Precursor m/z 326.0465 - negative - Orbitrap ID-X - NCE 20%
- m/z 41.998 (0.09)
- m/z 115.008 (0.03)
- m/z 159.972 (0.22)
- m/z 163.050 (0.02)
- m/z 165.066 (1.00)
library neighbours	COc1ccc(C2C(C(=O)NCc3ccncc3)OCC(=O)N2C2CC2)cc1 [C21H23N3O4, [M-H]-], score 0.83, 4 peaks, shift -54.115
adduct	[M-H]-
neutral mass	327.0541
candidate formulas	C12H11ClFN5O3 (+1.0 ppm), C14H15Cl2N3O2 (-1.1 ppm), C7H15Cl2N9S (-3.2 ppm); 41 CHNOPSFCl formulas within 5 ppm
formula	C14H15Cl2N3O2
fragments	41.998 CNO-
smiles	Cn1cccc1C(O)CNC(=O)Nc1ccc(Cl)c(Cl)c1
